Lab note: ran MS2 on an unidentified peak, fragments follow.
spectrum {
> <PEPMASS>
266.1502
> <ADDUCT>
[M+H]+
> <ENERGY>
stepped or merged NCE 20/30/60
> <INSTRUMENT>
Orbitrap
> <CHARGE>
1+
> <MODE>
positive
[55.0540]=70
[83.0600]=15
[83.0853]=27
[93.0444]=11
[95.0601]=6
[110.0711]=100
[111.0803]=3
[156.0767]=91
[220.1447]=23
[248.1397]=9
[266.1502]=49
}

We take [M+H]+, so the intact neutral weighs 266.1502 - 1.0073 = 265.1429 Da.
For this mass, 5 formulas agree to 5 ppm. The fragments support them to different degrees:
C13H19N3O3 +1.1 ppm, 93%
C11H21F2N3S +1.9 ppm, 57%
C10H20FN3O4 -3.2 ppm, 28%
C8H20ClN7O +4.3 ppm, 28%
C7H20N7O2P +5.0 ppm, 84%
The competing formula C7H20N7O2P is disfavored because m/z 220.1447, explained by C13H19N3O3 as C12H18N3O+, is not a subformula ion of it.
C13H19N3O3 accounts for the largest share of fragment intensity and is selected (+1.1 ppm, RDBE 6).
How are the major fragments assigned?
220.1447 C12H18N3O+, loss of formic acid (or H2O + CO) (CH2O2)
156.0767 C6H10N3O2+, loss of C7H10O
110.0711 C5H8N3+, loss of C8H12O3; histidine immonium
83.0853 C6H11+, loss of C7H9N3O3
55.0540 C4H7+, loss of C9H13N3O3
Q: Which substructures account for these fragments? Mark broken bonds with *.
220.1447 *C(Cc1cnc[nH]1)NC(=O)C1CC(C)(C)C1
156.0767 *NC(Cc1cnc[nH]1)C(=O)O
110.0711 *NC(*)Cc1cnc[nH]1
83.0853 *C1CC(C)(C)C1
Taken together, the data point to O=C(NC(Cc1cnc[nH]1)C(=O)O)C1CC(C)(C)C1 (C13H19N3O3).
